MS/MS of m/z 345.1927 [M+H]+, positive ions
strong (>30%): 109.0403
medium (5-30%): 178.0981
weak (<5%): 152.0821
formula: C18H24N4O3
smiles: COc1ccc(OCCN2CCN(C(=O)c3cnn(C)c3)CC2)cc1
instrument: Bruker timsTOF Pro 2
collision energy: 40 eV
ccs: 191.9
